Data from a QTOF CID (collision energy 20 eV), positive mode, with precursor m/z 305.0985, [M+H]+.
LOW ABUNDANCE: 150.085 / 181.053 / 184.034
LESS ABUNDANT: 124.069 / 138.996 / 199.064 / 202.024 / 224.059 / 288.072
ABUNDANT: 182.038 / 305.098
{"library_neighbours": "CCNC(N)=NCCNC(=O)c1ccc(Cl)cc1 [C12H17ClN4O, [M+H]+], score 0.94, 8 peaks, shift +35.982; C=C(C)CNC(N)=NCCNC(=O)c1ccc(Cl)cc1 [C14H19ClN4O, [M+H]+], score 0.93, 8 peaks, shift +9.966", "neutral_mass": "304.0902", "candidate_formulas": "C12H15ClF2N4O (+3.2 ppm), C9H22Cl2N4OS (+6.9 ppm), C10H17FN6S2 (-9.2 ppm); 59 CHNOPSFCl formulas within 10 ppm", "formula": "C12H15ClF2N4O", "fragments": "288.072 C12H13ClF2N3O+, 224.059 C10H11ClN3O+, 182.038 C9H9ClNO+", "smiles": "NC(=NCCNC(=O)c1ccc(Cl)cc1)NCC(F)F", "name": "N-[2-({amino[(2,2-difluoroethyl)amino]methylidene}amino)ethyl]-4-chlorobenzamide"}
